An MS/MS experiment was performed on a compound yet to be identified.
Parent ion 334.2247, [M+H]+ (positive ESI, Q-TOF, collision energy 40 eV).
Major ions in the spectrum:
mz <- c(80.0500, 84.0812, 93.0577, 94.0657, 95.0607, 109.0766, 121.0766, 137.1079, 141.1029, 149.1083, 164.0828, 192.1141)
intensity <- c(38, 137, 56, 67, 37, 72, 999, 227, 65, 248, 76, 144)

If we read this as [M+H]+, the neutral should be 334.2247 - 1.0073 = 333.2174 Da.
A 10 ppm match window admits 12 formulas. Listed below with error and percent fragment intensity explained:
C17H27N5O2 +2.8 ppm, 100%
C12H28ClN9 +5.4 ppm, 39%
C12H25F2N9 -8.0 ppm, 87%
C22H27N3 -9.2 ppm, 87%
C22H27N3 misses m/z 192.1141; C17H27N5O2 gets it as C10H14N3O+.
Highest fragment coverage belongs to C17H27N5O2, which deviates by +2.8 ppm and has RDBE 7.
With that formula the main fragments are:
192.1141 C10H14N3O+, loss of C7H14N2O
164.0828 C8H10N3O+, loss of C9H18N2O
149.1083 C9H13N2+, loss of C8H15N3O2
137.1079 C8H13N2+, loss of C9H15N3O2
121.0766 C7H9N2+, loss of C10H19N3O2
109.0766 C6H9N2+, loss of C11H19N3O2
84.0812 C5H10N+, loss of C12H18N4O2
Matched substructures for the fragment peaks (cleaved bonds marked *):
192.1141 *C(=O)NCc1c(C2CCC2)cnn1C
149.1083 *Cc1c(C2CCC2)cnn1C
137.1079 *c1c(C2CCC2)cnn1C
121.0766 *c1c(C2CCC2)cnn1*
Identified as CNC(=O)C1(C)CCN(C(=O)NCc2c(C3CCC3)cnn2C)C1 (molecular formula C17H27N5O2).
